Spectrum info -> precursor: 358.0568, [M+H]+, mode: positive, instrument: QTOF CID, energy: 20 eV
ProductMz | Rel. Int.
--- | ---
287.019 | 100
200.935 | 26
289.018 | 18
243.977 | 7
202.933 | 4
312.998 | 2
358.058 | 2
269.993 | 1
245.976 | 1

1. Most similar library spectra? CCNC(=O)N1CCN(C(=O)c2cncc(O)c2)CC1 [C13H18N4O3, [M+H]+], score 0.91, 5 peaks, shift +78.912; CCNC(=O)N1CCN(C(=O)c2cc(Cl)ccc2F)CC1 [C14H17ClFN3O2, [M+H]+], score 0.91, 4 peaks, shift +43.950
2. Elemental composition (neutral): C14H17BrFN3O2
3. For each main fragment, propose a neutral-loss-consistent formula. 287.019 C11H13BrFN2O+; 243.977 C9H8BrFNO+; 200.935 C7H3BrFO+
4. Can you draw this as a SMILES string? CCNC(=O)N1CCN(C(=O)c2ccc(Br)c(F)c2)CC1
